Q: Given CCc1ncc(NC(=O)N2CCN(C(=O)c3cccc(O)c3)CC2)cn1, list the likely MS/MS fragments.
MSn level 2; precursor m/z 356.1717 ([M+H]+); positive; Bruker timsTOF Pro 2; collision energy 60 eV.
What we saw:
strong (>30%): 93.034 121.029 135.043 150.067
medium (5-30%): 80.038 95.061 122.072
weak (<5%): 65.040 80.050 107.049 107.061 123.056 134.036
Collision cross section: 181.6
